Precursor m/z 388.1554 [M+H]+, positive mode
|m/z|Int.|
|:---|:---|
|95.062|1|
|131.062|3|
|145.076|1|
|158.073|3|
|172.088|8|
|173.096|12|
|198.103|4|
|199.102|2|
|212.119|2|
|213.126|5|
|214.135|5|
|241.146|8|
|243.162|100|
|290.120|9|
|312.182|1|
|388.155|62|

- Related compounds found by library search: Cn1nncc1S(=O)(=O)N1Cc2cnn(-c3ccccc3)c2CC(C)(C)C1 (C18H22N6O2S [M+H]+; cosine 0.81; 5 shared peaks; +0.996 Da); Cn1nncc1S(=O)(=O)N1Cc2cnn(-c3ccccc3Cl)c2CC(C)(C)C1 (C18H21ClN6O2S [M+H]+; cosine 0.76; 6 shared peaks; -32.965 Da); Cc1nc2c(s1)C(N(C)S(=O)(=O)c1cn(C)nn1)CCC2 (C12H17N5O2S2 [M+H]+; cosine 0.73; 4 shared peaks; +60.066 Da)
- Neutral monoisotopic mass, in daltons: 387.1477
- Molecular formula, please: C17H21N7O2S
- Canonical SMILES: Cn1nncc1S(=O)(=O)N1Cc2cnn(-c3ccncc3)c2CC(C)(C)C1
- Instrument: Bruker timsTOF Pro 2
- Which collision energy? 20/40/60 eV combined
- CCS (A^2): 189.5
